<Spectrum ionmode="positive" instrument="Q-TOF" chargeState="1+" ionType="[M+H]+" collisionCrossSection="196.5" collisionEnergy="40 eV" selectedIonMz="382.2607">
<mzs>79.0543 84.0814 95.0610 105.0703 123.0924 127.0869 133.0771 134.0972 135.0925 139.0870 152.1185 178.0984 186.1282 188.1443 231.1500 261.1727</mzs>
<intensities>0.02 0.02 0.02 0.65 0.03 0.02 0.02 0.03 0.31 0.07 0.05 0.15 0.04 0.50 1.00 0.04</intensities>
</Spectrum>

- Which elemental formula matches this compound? C22H31N5O
- Structure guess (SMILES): C1CC(c2cnn(C)c2)CN1C(=O)NC1CCN(CCc2ccccc2)CC1
